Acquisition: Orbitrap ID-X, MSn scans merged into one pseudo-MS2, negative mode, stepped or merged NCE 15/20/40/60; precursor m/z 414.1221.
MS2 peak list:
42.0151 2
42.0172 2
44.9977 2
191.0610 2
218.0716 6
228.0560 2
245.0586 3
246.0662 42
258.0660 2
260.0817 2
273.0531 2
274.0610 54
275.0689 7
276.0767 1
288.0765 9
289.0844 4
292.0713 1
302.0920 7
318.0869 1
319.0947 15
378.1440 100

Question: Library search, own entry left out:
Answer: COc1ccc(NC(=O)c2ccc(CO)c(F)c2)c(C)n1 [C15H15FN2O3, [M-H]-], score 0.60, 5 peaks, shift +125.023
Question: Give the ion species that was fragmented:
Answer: [M+Cl]-
Question: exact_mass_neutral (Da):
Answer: 379.1532
Question: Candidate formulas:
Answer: C16H22ClN7O2 (+0.9 ppm), C21H21N3O4 (-1.3 ppm), C14H27ClN5O3P (-3.4 ppm); 43 CHNOPSFCl formulas within 5 ppm
Question: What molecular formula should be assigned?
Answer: C21H21N3O4
Question: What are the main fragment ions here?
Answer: 246.0662 C15H8N3O-
Question: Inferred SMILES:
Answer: C#Cc1cccc(Nc2ncnc3cc(OCCOC)c(OCCO)cc23)c1
